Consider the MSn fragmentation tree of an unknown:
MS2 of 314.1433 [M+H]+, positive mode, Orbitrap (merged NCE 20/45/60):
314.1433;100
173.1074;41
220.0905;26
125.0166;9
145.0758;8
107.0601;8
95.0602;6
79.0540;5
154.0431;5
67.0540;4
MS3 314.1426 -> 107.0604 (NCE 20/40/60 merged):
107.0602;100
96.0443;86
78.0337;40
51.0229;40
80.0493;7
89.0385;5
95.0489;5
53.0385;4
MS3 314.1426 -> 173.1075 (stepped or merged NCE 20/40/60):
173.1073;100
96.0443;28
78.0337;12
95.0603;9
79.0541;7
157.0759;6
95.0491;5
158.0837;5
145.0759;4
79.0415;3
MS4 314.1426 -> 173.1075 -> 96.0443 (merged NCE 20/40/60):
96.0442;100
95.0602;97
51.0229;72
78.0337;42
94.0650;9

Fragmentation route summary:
C16H20N5S+ -(C10H13N3S)-> C6H7N2+
C16H20N5S+ -(C5H7N3S)-> C11H13N2+
Which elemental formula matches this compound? C16H19N5S. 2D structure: s1c(C2CC2)nnc1N1CCC2CN(c3ccccn3)CC21.
